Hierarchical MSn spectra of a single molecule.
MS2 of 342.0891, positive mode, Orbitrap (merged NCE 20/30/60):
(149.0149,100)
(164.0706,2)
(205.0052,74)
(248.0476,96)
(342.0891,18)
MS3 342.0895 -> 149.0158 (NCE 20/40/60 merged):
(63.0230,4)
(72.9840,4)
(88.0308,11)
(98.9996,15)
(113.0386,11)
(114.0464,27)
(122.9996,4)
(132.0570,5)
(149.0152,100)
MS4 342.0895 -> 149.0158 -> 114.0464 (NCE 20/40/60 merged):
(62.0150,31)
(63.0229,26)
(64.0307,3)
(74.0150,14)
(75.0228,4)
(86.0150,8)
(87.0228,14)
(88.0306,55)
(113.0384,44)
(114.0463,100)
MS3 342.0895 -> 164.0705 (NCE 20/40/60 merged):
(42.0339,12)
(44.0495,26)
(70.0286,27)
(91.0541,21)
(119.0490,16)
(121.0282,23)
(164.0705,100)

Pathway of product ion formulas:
C19H17ClNO3+ -(C10H11NO3)-> C9H6Cl+ -(Cl)-> C9H6+
C19H17ClNO3+ -(C10H7ClO)-> C9H10NO2+
1. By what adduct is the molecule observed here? [M+H]+
2. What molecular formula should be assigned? C19H16ClNO3
3. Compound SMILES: O=C(NCCOc1ccccc1)c1ccc(-c2ccc(Cl)cc2)o1
